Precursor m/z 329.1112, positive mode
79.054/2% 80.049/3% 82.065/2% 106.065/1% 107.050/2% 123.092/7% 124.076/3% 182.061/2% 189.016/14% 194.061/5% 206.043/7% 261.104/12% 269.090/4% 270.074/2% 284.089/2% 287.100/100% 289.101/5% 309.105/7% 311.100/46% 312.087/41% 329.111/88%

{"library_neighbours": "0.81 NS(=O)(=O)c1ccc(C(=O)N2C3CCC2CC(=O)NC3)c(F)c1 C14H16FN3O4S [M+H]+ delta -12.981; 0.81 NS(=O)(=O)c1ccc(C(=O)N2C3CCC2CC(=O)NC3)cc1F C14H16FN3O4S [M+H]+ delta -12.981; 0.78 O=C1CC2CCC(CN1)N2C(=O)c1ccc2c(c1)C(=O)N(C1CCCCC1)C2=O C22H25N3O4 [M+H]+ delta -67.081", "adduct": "[M+H]+", "neutral_mass": "328.1035", "formula": "C15H15F3N2O3", "precursor_ion": "C15H16F3N2O3+", "fragments": "312.087 C15H13F3NO3+; 311.100 C15H14F3N2O2+; 287.100 C13H14F3N2O2+", "groups": "amide, lactam, benzene ring, pyrrolidine, aryl fluoride", "smiles": "O=C1CC2CCC(CN1)N2C(=O)c1cc(OC(F)F)ccc1F", "name": "9-[5-(difluoromethoxy)-2-fluorobenzoyl]-3,9-diazabicyclo[4.2.1]nonan-4-one", "instrument": "Bruker timsTOF Pro 2", "collision_energy": "20 eV", "ccs": "169.8"}
